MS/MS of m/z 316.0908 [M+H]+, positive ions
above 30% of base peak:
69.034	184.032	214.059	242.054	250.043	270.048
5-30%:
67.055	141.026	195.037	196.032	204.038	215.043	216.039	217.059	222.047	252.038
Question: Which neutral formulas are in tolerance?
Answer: C13H12F3N3O3 (+1.4 ppm), C10H17Cl2F2N5 (+2.0 ppm), C11H23ClNO3PS (+3.3 ppm), C9H16F6NO2P (+3.9 ppm), C7H13F3N7O2P (+4.7 ppm); 56 CHNOPSFCl formulas within 10 ppm
Question: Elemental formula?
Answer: C13H12F3N3O3
Question: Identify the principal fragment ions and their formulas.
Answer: 250.043 C11H6F2N3O2+, 242.054 C10H7F3N3O+, 69.034 C4H5O+
Question: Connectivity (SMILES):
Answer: O=c1[nH]c(C(F)(F)F)ccc1-c1noc(CC2CCOC2)n1
Question: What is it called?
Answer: 3-{5-[(oxolan-3-yl)methyl]-1,2,4-oxadiazol-3-yl}-6-(trifluoromethyl)-1,2-dihydropyridin-2-one
Question: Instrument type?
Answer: Bruker timsTOF Pro 2
Question: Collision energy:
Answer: 40 eV
Question: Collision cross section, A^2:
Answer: 162.4
